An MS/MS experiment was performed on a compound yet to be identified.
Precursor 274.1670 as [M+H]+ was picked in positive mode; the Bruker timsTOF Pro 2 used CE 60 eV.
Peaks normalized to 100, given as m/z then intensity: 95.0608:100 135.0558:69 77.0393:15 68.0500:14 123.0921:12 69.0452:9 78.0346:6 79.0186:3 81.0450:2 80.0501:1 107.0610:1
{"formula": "C14H19N5O", "smiles": "CCn1cc(C(C)NC(=O)c2cc3n(n2)CCC3)cn1", "name": "N-[1-(1-ethyl-1H-pyrazol-4-yl)ethyl]-4H,5H,6H-pyrrolo[1,2-b]pyrazole-2-carboxamide"}
